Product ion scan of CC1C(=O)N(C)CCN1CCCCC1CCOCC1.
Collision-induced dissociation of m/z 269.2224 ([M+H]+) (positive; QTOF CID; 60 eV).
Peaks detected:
81.0705 999
79.0546 774
72.0815 614
184.1705 467
95.0858 417
67.0549 357
69.0707 257
77.0398 228
93.0702 220
83.0494 216
91.0549 125
170.1553 92
109.1010 87
86.0968 76
105.0710 69
198.1857 65
82.0657 64
70.0654 58
85.0769 57
84.0811 55
CCS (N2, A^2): 172.0
